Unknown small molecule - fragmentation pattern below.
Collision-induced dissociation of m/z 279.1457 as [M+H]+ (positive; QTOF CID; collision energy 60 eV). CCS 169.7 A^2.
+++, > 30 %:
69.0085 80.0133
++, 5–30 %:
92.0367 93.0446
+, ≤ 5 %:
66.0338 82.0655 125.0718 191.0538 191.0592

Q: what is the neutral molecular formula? C13H18N4O3. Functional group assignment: methoxy. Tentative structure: COCCn1nc(-c2nc(CC(C)C)no2)ccc1=O.
